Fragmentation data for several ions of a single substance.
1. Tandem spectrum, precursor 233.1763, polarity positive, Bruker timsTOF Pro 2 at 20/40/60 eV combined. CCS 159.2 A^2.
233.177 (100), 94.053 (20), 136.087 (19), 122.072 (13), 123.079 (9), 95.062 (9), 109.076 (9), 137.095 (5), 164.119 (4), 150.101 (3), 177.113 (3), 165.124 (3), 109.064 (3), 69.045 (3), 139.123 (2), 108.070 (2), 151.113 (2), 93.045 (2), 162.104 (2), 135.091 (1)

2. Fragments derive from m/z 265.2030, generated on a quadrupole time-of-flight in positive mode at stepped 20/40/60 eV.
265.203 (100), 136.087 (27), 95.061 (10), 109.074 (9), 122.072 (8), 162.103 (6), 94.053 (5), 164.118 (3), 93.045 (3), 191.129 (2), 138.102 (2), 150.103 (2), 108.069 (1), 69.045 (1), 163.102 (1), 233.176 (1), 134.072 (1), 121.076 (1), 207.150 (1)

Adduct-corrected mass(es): 264.1952 from 233.1763 as [M+H-CH3OH]+; 264.1957 from 265.2030 as [M+H]+.
Predicted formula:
C14H24N4O
Fragment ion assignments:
from the [M+H]+ precursor, 162.103 C9H12N3+, 136.087 C7H10N3+, 122.072 C6H8N3+, 95.061 C5H7N2+, 94.053 C5H6N2+
Connectivity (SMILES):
CCC(CN1CCN(c2ccnc(C)n2)CC1)OC
Name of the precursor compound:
4-[4-(2-methoxybutyl)piperazin-1-yl]-2-methylpyrimidine
